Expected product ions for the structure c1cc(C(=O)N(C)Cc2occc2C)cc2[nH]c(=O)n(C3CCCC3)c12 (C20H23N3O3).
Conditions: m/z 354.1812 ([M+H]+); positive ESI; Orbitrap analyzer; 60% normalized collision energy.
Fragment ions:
65.0385	5	C5H5+
67.0541	10	C5H7+
95.0490	98	C6H7O+
105.0447	2	C6H5N2+
133.0396	3	C7H5N2O+
135.0552	3	C7H7N2O+
151.0501	17
161.0344	100	C8H5N2O2+
229.0973	3	C13H13N2O2+
